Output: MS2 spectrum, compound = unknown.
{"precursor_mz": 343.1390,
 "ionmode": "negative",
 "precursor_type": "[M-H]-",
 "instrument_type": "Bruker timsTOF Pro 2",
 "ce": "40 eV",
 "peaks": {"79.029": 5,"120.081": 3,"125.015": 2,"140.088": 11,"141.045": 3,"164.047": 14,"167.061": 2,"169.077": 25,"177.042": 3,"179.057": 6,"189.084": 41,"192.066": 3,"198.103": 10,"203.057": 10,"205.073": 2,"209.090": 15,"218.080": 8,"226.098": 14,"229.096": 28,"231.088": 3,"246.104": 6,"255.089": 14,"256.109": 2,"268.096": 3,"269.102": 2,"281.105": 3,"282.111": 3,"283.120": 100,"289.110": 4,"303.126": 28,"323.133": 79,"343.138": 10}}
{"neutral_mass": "344.1460", "precursor_ion": "C15H18F3N4O2-", "fragments": "323.133 C15H17F2N4O2-, 303.126 C15H16FN4O2-, 289.110 C14H14FN4O2-, 283.120 C15H15N4O2-, 203.057 C9H7N4O2-, 179.057 C7H7N4O2-, 164.047 C7H6N3O2-, 140.088 C8H11FN-", "neutral_losses": "FH (hydrogen fluoride) to 323.133", "formula": "C15H19F3N4O2", "rdbe": "7", "groups": "nitrile, pyrimidine, trifluoromethyl", "smiles": "Cn1c(NC2CCCCC2CC(F)(F)F)c(C#N)c(=O)n(C)c1=O"}
